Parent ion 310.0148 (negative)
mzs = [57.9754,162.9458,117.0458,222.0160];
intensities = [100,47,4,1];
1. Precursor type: [M-H]-
2. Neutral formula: C12H13N3OS3
3. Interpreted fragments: 162.9458 C3H3N2S3-
4. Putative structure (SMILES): CSc1nsc(SCCC(=O)Nc2ccccc2)n1
5. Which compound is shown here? 3-{[3-(methylsulfanyl)-1,2,4-thiadiazol-5-yl]sulfanyl}-N-phenylpropanamide
6. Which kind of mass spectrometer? Orbitrap ID-X, MSn scans merged into one pseudo-MS2
7. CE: stepped or merged NCE 20/30/40/60
